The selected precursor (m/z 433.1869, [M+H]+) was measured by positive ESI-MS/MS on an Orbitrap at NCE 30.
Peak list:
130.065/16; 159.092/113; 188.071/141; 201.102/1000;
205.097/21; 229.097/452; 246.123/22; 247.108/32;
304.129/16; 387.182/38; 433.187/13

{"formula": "C24H24N4O4", "class": "Carboxylic acids and derivatives", "smiles": "COc1ccc(-c2n[nH]c(C)c2CC(=O)NC(Cc2c[nH]c3ccccc23)C(=O)O)cc1"}
